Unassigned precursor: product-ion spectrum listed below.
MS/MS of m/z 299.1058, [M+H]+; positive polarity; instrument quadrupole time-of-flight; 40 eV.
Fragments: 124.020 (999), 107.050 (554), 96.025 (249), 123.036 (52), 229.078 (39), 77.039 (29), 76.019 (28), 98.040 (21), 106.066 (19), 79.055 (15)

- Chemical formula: C14H11FN6O
- Give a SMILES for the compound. O=C(Nc1ccc(Cc2nnn[nH]2)cc1)c1ccncc1F
- Substance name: 3-fluoro-N-{4-[(1H-1,2,3,4-tetrazol-5-yl)methyl]phenyl}pyridine-4-carboxamide
